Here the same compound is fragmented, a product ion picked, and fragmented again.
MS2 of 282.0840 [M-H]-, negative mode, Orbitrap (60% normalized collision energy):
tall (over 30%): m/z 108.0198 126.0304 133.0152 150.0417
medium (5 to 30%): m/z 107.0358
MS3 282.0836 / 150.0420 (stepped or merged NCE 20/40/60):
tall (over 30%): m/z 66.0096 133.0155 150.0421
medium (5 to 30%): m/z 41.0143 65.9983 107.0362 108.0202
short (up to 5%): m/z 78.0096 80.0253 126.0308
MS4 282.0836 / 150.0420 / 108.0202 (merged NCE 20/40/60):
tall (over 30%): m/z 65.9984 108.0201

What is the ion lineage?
C10H12N5O5-, minus C5H8O4 gives C5H4N5O-, minus CH2N2 gives C4H2N3O-
Elemental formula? C10H13N5O5. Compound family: Nucleosides, nucleotides, and analogues > Purine nucleosides. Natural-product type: Carbohydrates / Nucleosides / Purine nucleos(t)ides. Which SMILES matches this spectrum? Nc1nc(=O)c2ncn(C3OC(CO)C(O)C3O)c2[nH]1. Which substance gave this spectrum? guanosine.
